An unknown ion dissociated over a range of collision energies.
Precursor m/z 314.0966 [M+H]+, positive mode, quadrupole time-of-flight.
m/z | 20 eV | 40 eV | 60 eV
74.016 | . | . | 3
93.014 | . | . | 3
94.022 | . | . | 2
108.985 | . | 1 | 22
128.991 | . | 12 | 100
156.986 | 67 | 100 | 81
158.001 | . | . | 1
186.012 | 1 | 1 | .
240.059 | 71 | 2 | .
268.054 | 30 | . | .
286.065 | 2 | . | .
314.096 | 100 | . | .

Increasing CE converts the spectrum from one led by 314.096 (C15H18ClFNO3+) to one led by 128.991 (C6H3ClF+).
Can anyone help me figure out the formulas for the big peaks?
268.054 C13H12ClFNO2+; 240.059 C12H12ClFNO+; 156.986 C7H3ClFO+; 128.991 C6H3ClF+
Molecular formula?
C15H17ClFNO3
Translate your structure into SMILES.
CCOC(=O)C1CCN(C(=O)c2cc(Cl)ccc2F)CC1
What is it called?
ethyl 1-(5-chloro-2-fluorobenzoyl)piperidine-4-carboxylate
